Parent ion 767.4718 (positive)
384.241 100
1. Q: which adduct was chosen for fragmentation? [2M+H]+
2. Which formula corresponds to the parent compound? C21H29N5O2
3. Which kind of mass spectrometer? Bruker timsTOF Pro 2
4. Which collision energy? 20 eV
5. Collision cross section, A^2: 297.2
